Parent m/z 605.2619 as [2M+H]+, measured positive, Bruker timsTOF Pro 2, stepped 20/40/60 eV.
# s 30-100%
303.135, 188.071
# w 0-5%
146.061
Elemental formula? C16H18N2O4
For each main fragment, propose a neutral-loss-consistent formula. 303.135 C16H19N2O4+; 188.071 C11H10NO2+; 146.061 C9H8NO+
Detected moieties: carboxylic acid, amide, benzene ring, pyrrolidine
Structure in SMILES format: CC(=O)N1CCc2cc(C(=O)N3CCC(C(=O)O)C3)ccc21
